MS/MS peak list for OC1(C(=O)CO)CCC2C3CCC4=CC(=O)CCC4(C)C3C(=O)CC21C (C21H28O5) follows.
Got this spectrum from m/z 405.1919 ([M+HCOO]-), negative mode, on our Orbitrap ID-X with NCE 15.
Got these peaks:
- HIGH (30-100%): 329.1743
- MID (5-30%): 359.1849 301.1797
- LOW (0-5%): 405.1905 327.1591
